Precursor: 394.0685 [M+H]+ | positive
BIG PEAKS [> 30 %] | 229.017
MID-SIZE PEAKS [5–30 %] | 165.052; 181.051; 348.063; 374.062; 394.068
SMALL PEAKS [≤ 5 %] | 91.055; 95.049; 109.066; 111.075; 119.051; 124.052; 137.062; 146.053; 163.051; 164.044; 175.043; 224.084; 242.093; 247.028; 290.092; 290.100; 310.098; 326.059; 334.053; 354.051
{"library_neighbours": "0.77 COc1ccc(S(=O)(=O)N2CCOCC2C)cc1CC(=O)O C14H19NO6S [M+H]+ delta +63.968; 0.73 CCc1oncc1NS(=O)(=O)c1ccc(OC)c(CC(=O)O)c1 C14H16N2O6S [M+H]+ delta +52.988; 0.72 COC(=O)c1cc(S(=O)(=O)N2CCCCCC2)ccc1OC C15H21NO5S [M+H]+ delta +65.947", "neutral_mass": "393.0606", "candidate_formulas": "C14H14F3N3O5S (+1.5 ppm), C12H11N9O5S (+2.1 ppm), C19H17ClFNO3S (+2.7 ppm), C16H15ClF3NO5 (+5.4 ppm); 188 CHNOPSFCl formulas within 10 ppm", "formula": "C14H14F3N3O5S", "smiles": "COc1ccc(CC(=O)O)cc1S(=O)(=O)Nc1cn(C)nc1C(F)(F)F", "name": "2-(4-methoxy-3-{[1-methyl-3-(trifluoromethyl)-1H-pyrazol-4-yl]sulfamoyl}phenyl)acetic acid", "instrument": "Bruker timsTOF Pro 2", "collision_energy": "20 eV", "ccs": "197.3"}
